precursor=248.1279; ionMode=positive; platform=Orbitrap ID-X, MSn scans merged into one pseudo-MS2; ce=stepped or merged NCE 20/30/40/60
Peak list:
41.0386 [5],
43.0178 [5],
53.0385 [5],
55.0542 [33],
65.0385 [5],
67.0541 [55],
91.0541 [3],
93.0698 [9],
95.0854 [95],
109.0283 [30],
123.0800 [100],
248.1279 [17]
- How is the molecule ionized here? [M+H-H2O]+
- Determine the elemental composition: C14H19NO4
- Which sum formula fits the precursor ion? C14H18NO3+
- Fragment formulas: 123.0800 C8H11O+, 109.0283 C6H5O2+, 95.0854 C7H11+, 67.0541 C5H7+, 55.0542 C4H7+
- SMILES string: Cc1occc1C(=O)NC1CCCCCC1C(=O)O
